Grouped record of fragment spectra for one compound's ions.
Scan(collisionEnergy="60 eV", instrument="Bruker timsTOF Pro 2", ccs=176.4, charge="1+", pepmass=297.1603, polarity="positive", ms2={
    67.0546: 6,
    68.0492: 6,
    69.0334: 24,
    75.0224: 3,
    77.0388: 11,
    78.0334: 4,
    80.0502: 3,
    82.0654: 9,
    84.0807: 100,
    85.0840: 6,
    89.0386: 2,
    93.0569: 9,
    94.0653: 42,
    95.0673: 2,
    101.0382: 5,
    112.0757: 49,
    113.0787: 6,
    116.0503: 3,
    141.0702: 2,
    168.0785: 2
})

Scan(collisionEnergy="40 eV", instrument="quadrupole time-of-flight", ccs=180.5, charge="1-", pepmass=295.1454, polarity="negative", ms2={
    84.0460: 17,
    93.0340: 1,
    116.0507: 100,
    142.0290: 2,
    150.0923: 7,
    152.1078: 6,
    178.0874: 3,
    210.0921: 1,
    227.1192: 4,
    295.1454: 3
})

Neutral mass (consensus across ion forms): 296.1530 from 297.1603 as [M+H]+; 296.1527 from 295.1454 as [M-H]-
{"formula": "C18H20N2O2", "fragments": "from the [M+H]+ precursor, 112.0757 C6H10NO+, 94.0653 C6H8N+, 84.0807 C5H10N+, 77.0388 C6H5+, 69.0334 C4H5O+", "smiles": "C#Cc1cccc(NC(=O)C2CCN(C(=O)C3CC3)CC2)c1"}
